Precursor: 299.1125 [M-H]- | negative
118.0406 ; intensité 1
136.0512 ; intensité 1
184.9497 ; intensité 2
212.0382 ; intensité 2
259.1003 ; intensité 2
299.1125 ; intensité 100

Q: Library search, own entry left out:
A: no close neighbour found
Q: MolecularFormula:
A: C13H15F3N4O
Q: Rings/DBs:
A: 7
Q: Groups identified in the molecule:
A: amide, pyridine, pyrazole, trifluoromethyl
Q: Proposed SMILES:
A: CC(C)(C)C(NC(=O)c1ccnc2[nH]ncc12)C(F)(F)F
Q: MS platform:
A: Orbitrap ID-X
Q: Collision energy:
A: NCE 20%
